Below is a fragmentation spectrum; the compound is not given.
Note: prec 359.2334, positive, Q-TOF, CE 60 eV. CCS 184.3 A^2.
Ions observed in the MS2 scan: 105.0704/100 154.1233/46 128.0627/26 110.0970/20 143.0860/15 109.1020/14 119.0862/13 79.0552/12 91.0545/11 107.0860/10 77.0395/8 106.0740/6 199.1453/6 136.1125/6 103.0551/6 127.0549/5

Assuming [M+H]+, what neutral mass results? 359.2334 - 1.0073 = 358.2261 Da.
Searched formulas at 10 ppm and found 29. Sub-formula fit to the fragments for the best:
C21H30N2O3 +1.3 ppm, 93%
C15H31N6O2P +4.2 ppm, 93%
C17H26N8O +8.8 ppm, 89%
Equal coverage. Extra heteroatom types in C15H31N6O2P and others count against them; C21H30N2O3 stands (+1.3 ppm, RDBE 8).
Product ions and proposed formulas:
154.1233 C9H16NO+, loss of C12H15NO2
143.0860 C11H11+, loss of C10H20N2O3
128.0627 C10H8+, loss of C11H23N2O3
110.0970 C7H12N+, loss of C14H19NO3
105.0704 C8H9+, loss of C13H22N2O3
Output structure Cc1ccc(CCCC(=O)N2CCC(C3CCC(C(N)=O)O3)CC2)cc1, formula C21H30N2O3.
